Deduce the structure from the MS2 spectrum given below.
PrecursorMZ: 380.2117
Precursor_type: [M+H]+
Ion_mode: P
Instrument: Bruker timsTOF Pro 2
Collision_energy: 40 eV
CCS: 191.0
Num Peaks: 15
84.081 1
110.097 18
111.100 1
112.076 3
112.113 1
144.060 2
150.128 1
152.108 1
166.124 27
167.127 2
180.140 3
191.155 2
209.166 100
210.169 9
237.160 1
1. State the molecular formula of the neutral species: C18H29N5O2S
2. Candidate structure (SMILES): CC(C)c1nnc(NC(=O)CN2CCC(CN3CCCCC3=O)CC2)s1
